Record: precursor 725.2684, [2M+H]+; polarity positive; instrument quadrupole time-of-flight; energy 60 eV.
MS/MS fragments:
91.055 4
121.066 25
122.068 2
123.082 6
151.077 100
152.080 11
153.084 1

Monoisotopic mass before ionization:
362.1300
Elemental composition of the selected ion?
C36H45N4O8S2+
Q: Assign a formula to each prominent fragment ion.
151.077 C9H11O2+; 123.082 C8H11O+; 121.066 C8H9O+
The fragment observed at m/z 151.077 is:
C9H11O2+
Substructure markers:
91.055 = benzyl/tropylium
Give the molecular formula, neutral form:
C18H22N2O4S
Sum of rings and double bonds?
9
Please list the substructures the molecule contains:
methoxy; aniline nitrogen; sulfonamide; benzene ring
What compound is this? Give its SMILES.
N(C1CC1)S(=O)(=O)c1cccc(NCc2cc(OC)ccc2OC)c1
Name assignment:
N-cyclopropyl-3-{[(2,5-dimethoxyphenyl)methyl]amino}benzene-1-sulfonamide
